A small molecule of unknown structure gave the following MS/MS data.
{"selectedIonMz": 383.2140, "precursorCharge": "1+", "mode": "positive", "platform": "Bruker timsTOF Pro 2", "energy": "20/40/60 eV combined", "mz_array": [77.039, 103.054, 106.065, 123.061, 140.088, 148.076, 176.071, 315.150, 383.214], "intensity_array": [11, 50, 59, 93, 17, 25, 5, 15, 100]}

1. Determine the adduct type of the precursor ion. [M+H]+
2. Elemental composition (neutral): C23H27FN2O2
3. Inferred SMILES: CC(=O)Nc1ccc(CC(=O)N(CCc2ccc(F)cc2)C2CCCC2)cc1
4. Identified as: N-cyclopentyl-2-(4-acetamidophenyl)-N-[2-(4-fluorophenyl)ethyl]acetamide
